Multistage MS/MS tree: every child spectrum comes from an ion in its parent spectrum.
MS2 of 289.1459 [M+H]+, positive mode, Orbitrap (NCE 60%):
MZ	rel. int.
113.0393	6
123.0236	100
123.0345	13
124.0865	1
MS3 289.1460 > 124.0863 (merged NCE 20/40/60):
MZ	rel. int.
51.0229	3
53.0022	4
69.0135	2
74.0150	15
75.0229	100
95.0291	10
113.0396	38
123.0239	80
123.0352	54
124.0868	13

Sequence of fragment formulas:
C15H18FN4O+ -(C9H8FNO)-> C6H10N3+
Which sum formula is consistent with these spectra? C15H17FN4O
Compound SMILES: Cn1ccnc1N1CCN(C(=O)c2ccc(F)cc2)CC1
